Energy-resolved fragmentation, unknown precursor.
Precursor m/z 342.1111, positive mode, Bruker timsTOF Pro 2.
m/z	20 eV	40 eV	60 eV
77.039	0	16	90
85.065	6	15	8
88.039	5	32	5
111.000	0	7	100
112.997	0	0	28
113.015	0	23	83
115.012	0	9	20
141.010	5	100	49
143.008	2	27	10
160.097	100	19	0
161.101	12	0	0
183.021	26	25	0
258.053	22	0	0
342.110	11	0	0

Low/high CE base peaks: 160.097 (C7H14NO3+) / 111.000 (C6H4Cl+).
adduct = [M+H]+
formula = C16H20ClNO5
name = 2-[3-(2-chlorophenoxy)-N-(oxan-4-yl)propanamido]acetic acid
smiles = O=C(O)CN(C(=O)CCOc1ccccc1Cl)C1CCOCC1
